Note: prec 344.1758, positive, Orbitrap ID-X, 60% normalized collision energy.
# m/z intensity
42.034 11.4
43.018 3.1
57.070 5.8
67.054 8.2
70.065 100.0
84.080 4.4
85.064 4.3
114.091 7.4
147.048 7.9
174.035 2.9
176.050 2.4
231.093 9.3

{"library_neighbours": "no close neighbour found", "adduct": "[M+H]+", "candidate_formulas": "C12H19F2N9O (+1.3 ppm), C19H22FN3O2 (-3.2 ppm), C13H27ClFN3O4 (+3.2 ppm), C12H27FN3O5P (+3.8 ppm), C17H21F4N3 (+4.0 ppm); 22 CHNOPSFCl formulas within 5 ppm", "formula": "C19H22FN3O2", "fragments": "231.093 C13H12FN2O+, 147.048 C9H6FN+, 70.065 C4H8N+, 67.054 C5H7+, 42.034 C2H4N+", "smiles": "c1c(C(=O)NCC2CCN2C2CCOCC2)cc(F)c2ncccc12"}
